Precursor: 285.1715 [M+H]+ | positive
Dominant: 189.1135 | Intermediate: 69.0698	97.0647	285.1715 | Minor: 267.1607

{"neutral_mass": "284.1637", "formula": "C16H20N4O", "fragments": "189.1135 C10H13N4+, 97.0647 C6H9O+, 69.0698 C5H9+", "groups": "amide; benzene ring", "smiles": "CCc1nc(-c2ccccc2NC(=O)C2CCCC2)n[nH]1", "instrument": "Orbitrap ID-X", "collision_energy": "NCE 20%"}
